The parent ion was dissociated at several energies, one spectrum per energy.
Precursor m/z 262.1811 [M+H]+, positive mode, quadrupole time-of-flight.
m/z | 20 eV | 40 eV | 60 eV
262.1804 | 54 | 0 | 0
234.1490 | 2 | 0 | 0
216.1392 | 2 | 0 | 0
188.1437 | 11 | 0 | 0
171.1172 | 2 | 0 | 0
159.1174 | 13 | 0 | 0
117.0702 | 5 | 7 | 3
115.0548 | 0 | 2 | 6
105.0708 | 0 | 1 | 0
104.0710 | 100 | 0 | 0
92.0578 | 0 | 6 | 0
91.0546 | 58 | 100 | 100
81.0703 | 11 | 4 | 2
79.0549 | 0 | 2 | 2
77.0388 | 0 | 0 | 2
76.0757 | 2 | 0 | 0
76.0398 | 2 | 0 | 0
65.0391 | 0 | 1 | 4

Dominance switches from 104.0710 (C4H10NO2+) to 91.0546 (C7H7+) across the collision energy range.
Question: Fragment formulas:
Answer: 188.1437 C13H18N+, 159.1174 C12H15+, 104.0710 C4H10NO2+, 91.0546 C7H7+, 81.0703 C6H9+
Question: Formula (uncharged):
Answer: C16H23NO2
Question: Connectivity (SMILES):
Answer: CCOCC(=O)NC1CCC(Cc2ccccc2)C1
